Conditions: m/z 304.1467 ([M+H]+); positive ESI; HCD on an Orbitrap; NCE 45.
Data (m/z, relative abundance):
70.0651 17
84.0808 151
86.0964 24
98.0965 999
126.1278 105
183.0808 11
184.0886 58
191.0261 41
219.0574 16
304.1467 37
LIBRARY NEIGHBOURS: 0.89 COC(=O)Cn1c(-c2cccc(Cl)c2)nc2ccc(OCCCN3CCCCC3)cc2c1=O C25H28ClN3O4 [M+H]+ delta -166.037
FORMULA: C18H22ClNO
FRAGMENTS: 191.0261 C11H8ClO+, 126.1278 C8H16N+, 98.0965 C6H12N+, 84.0808 C5H10N+
SMILES: Clc1ccc(OCCCN2CCCCC2)c2ccccc12
